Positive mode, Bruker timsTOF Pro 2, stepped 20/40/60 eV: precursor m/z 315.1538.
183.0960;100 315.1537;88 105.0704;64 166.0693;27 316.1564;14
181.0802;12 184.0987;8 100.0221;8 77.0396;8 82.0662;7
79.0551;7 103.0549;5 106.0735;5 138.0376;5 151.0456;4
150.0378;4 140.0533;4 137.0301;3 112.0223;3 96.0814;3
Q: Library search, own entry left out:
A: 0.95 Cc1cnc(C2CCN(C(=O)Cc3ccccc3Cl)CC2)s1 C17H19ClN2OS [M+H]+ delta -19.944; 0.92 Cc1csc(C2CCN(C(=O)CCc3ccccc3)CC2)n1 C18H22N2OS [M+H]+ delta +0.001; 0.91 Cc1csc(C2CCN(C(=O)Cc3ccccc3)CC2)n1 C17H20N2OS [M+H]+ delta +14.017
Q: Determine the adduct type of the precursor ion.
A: [M+H]+
Q: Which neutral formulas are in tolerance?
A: C12H24F2N2O3S (-3.3 ppm), C18H22N2OS (+3.9 ppm), C8H20F2N8OS (+5.2 ppm), C10H19ClN10 (-5.6 ppm); 39 CHNOPSFCl formulas within 10 ppm
Q: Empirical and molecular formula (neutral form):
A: C18H22N2OS
Q: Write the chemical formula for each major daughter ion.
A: 183.0960 C9H15N2S+, 181.0802 C9H13N2S+, 166.0693 C9H12NS+, 105.0704 C8H9+, 100.0221 C4H6NS+
Q: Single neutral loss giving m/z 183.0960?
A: C9H8O
Q: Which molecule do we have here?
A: 1-[4-(5-methyl-1,3-thiazol-2-yl)piperidin-1-yl]-2-(2-methylphenyl)ethan-1-one
Q: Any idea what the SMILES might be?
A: Cc1cnc(C2CCN(C(=O)Cc3ccccc3C)CC2)s1
